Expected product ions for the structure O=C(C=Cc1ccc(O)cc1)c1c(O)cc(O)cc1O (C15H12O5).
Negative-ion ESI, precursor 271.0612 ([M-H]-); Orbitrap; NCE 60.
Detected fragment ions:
- major (above 30% of base peak): 65.003, 107.013 [C6H3O2-], 119.050 [C8H7O-]
- moderate (5-30%): 63.023 [C5H3-], 83.013, 93.034 [C6H5O-], 151.003 [C7H3O4-], 187.039
